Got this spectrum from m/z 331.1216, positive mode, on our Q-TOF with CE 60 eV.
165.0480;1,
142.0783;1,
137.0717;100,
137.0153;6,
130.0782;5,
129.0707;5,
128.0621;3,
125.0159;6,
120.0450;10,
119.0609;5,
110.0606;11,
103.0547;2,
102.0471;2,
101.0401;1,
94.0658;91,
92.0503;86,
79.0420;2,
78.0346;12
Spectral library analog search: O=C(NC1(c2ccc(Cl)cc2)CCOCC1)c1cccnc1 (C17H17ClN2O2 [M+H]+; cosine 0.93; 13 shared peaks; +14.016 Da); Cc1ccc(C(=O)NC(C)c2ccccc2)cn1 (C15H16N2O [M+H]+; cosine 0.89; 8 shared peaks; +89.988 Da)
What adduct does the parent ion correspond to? [M+H]+
Anyone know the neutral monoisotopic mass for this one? 330.1135
So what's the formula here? C18H19ClN2O2
Structurally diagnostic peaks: 125.0159 = chlorobenzyl
Molecular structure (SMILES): Clc1ccc(C2(NC(=O)c3ccc(C)nc3)CCOCC2)cc1
